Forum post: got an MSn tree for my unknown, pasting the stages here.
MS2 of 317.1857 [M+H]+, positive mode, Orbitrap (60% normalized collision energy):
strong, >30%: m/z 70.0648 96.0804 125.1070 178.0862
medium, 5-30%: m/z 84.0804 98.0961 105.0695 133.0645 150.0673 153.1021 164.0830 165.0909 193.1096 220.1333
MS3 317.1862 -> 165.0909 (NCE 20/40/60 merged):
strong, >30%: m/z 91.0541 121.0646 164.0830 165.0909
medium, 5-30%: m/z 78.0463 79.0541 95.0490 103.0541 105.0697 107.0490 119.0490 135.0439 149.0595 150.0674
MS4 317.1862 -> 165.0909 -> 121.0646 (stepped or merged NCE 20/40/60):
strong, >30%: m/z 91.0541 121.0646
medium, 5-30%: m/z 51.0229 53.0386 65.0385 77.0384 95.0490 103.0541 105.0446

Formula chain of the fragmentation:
C18H25N2O3+ -(C8H12N2O)-> C10H13O2+ -(C2H4O)-> C8H9O+
Formula: C18H24N2O3
Name: 1-cyclopropyl-3-(6,7-dimethoxy-1,2,3,4-tetrahydroisoquinolin-2-yl)pyrrolidin-2-one
Smiles: COc1cc2c(cc1OC)CN(C1CCN(C3CC3)C1=O)CC2
